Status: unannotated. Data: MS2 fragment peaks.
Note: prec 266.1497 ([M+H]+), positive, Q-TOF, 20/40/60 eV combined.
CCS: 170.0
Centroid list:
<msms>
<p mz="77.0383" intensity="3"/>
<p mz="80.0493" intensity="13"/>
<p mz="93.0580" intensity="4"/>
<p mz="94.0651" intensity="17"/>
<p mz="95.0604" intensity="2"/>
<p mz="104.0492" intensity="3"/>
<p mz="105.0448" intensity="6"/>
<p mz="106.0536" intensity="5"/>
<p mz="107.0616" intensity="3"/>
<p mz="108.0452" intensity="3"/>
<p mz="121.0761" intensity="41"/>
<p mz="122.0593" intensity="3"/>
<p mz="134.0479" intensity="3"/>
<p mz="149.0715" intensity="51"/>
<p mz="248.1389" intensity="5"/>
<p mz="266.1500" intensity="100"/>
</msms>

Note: [M+H]+ assumed; M = 266.1497 - 1.0073 = 265.1424 Da.
Formula: C13H19N3O3, -0.8 ppm, RDBE 6 (one of 10 candidates at 10 ppm).
Assign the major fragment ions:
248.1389 C13H18N3O2+, loss of water (H2O)
149.0715 C8H9N2O+, loss of C5H11NO2
122.0593 C7H8NO+, loss of C6H12N2O2
121.0761 C7H9N2+, loss of C6H11NO3
106.0536 C6H6N2+, loss of C7H14NO3
105.0448 C6H5N2+, loss of C7H15NO3
94.0651 C6H8N+, loss of C7H12N2O3
93.0580 C6H7N+, loss of C7H13N2O3
80.0493 C5H6N+, loss of C8H14N2O3
Fragmentation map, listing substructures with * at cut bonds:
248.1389 *C1COCC1N(C)C(=O)C1CC1c1cnn(C)c1
149.0715 *C(=O)C1CC1c1cnn(C)c1
121.0761 *C1CC1c1cnn(C)c1
106.0536 *C1CC1c1cnn(*)c1
The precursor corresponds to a C13H19N3O3 species with structure CN(C(=O)C1CC1c1cnn(C)c1)C1COCC1O.
